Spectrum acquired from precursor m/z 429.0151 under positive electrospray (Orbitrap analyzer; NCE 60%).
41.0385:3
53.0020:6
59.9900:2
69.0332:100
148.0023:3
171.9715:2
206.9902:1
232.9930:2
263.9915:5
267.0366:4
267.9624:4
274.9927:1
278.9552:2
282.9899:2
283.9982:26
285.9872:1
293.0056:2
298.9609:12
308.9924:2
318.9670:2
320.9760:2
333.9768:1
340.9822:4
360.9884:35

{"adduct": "[M+H]+", "candidate_formulas": "C17H12Cl2F2N4OS (+0.3 ppm), C20H13ClF4S2 (-1.2 ppm), C18H9F4O6P (+1.3 ppm), C17H11ClF6O2S (+1.3 ppm), C15H14Cl2F3N2O3P (+1.6 ppm); 173 CHNOPSFCl formulas within 5 ppm", "formula": "C17H12Cl2F2N4OS", "fragments": "360.9884 C13H9Cl2F2N4S+; 340.9822 C13H8Cl2FN4S+; 69.0332 C4H5O+; 53.0020 C3HO+", "groups": "amide; benzene ring; pyrazole; thiazole; aryl chloride", "smiles": "O=C(Nc1ncc(-c2cc(C(F)F)nn2-c2c(Cl)cccc2Cl)s1)C1CC1", "name": "BMS-3"}
